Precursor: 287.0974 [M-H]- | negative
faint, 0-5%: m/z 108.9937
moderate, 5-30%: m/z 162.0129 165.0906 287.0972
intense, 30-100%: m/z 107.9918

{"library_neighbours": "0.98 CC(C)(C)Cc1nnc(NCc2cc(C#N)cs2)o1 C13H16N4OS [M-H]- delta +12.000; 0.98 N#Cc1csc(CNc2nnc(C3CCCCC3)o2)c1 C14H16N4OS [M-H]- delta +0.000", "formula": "C14H16N4OS", "fragments": "165.0906 C8H11N3O-; 162.0129 C7H4N3S-; 107.9918 C5H2NS-", "smiles": "N#Cc1csc(CNc2nnc(CC3CCCC3)o2)c1", "instrument": "Bruker timsTOF Pro 2", "collision_energy": "stepped 20/40/60 eV", "ccs": "176.0"}
